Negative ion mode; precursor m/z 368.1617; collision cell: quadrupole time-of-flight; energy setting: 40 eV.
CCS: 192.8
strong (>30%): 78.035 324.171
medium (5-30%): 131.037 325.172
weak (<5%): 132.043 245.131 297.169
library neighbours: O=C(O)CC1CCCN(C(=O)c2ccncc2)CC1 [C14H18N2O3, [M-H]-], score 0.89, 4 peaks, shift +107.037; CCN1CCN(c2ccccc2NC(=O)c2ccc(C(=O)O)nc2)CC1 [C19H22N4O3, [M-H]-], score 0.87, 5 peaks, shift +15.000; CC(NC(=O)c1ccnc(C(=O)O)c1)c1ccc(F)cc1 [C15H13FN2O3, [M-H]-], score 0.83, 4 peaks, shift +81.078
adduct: [M-H]-
formula: C20H23N3O4
fragments: 324.171 C19H22N3O2-, 245.131 C14H17N2O2-, 78.035 C5H4N-
neutral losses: CO2 (carbon dioxide) to 324.171
groups: carboxylic acid; amide; tertiary amine; benzene ring; pyridine; morpholine
smiles: CC1CN(Cc2ccccc2NC(=O)c2ccc(C(=O)O)nc2)CC(C)O1
